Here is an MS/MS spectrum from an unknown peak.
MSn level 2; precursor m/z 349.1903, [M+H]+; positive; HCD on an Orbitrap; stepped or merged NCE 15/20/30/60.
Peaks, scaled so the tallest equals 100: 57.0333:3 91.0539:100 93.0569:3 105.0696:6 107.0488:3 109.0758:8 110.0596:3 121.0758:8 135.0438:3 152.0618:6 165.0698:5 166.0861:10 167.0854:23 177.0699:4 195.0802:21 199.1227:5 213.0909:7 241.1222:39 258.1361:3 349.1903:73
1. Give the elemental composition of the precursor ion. C22H25N2O2+
2. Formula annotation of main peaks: 241.1222 C16H17O2+, 167.0854 C13H11+, 91.0539 C7H7+
3. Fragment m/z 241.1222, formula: C16H17O2+
4. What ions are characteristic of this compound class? 91.0539 = benzyl/tropylium
5. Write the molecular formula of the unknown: C22H24N2O2
6. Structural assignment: CCOc1cccc(CNCc2ccccn2)c1OCc1ccccc1
